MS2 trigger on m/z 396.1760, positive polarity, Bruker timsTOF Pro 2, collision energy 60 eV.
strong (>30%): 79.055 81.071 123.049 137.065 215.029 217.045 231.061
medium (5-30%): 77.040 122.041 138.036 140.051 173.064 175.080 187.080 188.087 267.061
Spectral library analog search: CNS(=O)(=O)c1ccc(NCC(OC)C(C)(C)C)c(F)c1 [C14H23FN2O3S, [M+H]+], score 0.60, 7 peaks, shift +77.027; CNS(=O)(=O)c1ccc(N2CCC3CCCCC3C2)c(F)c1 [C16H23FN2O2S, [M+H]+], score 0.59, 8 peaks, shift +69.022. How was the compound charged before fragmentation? [M+H]+. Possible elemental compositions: C19H26FN3O3S (+2.1 ppm), C18H28ClF2NO4 (+3.1 ppm), C17H30ClNO7 (-6.0 ppm), C18H34ClNO2S2 (-8.2 ppm), C16H28ClF2N5S (-8.8 ppm); 98 CHNOPSFCl formulas within 10 ppm. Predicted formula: C19H26FN3O3S. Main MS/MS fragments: 267.061 C12H12FN2O2S+, 122.041 C7H5FN+, 81.071 C6H9+. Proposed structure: CNS(=O)(=O)c1ccc(N2CCC3(CC2)CC3C(=O)N(C)C2CC2)c(F)c1.
